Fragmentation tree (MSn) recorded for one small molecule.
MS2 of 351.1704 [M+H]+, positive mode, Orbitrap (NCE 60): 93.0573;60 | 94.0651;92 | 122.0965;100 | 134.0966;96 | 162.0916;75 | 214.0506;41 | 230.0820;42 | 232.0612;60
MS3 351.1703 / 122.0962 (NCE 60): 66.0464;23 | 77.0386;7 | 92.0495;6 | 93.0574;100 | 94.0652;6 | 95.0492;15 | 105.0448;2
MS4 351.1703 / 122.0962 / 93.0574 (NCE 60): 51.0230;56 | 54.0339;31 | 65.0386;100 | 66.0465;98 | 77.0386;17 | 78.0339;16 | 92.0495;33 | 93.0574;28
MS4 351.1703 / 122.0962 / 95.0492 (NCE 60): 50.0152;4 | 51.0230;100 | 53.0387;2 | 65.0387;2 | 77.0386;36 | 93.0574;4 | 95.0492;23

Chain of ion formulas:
C21H23N2O3+, minus C13H11NO3 gives C8H12N+, minus C2H5 gives C6H7N+
1. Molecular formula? C21H22N2O3
2. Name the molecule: Paquinimod
3. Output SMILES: CCc1cccc2c1c(O)c(C(=O)N(CC)c1ccccc1)c(=O)n2C
